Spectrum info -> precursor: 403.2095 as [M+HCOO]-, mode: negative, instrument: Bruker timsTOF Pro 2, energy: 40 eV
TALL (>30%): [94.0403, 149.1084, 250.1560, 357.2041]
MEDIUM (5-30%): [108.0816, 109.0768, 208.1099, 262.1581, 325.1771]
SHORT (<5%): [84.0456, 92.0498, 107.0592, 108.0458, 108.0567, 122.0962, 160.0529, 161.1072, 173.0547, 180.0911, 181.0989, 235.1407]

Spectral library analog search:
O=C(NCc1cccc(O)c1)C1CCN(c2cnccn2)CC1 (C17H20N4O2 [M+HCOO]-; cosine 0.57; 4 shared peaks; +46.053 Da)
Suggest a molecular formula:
C18H26N6O2
Neutral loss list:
CH2O2 (formic acid from the adduct) to 357.2041
Which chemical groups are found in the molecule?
lactam, methoxy, pyrazole
Annotated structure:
COCCN1C(=O)CC(CNc2cnccn2)C1c1cnn(C(C)C)c1
